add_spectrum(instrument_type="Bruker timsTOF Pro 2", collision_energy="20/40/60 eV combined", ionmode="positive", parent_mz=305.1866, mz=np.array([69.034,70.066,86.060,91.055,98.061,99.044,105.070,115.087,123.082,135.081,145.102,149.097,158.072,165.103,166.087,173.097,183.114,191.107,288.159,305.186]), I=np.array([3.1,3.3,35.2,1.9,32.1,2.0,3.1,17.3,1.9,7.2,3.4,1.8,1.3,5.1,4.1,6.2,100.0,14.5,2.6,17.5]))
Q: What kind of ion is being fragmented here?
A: [M+H]+
Q: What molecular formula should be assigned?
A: C17H24N2O3
Q: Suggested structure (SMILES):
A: Cc1ccc(OCCCC(=O)NC2CCC(=O)NC2)cc1C
